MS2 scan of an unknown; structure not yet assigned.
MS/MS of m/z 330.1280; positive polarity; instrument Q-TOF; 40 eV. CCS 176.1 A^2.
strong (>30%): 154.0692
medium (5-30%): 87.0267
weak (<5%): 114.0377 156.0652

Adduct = [M+H]+
Neutral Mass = 329.1198
Fragments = 154.0692 C8H12NS+
Formula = C17H19N3O2S
Rdbe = 10
Groups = amide, benzene ring, thiazole
Smiles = Cc1nc(C(C)(C)NC(=O)Cc2noc3ccccc23)sc1C
Name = 2-(1,2-benzoxazol-3-yl)-N-[2-(4,5-dimethyl-1,3-thiazol-2-yl)propan-2-yl]acetamide
